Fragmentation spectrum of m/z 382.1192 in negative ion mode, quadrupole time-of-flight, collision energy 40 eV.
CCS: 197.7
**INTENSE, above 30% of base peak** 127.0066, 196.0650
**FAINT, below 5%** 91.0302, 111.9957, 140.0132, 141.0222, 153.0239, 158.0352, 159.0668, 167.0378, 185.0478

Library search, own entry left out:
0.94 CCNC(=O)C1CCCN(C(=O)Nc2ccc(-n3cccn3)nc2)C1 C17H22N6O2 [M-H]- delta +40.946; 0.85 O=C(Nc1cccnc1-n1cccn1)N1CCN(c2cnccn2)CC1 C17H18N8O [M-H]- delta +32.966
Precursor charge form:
[M-H]-
If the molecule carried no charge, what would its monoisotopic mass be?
383.1261
Which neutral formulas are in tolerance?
C18H18ClN7O (+0.9 ppm), C17H18N7O2P (+1.3 ppm), C10H18F5N5O5 (+9.6 ppm); 121 CHNOPSFCl formulas within 10 ppm
Write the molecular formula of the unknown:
C18H18ClN7O
Fragment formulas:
196.0650 C9H11ClN3-; 167.0378 C8H8ClN2-; 127.0066 C5H4ClN2-; 91.0302 C5H3N2-
Write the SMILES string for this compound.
O=C(Nc1ccc(-n2cccn2)nc1)N1CCN(c2ccncc2Cl)CC1
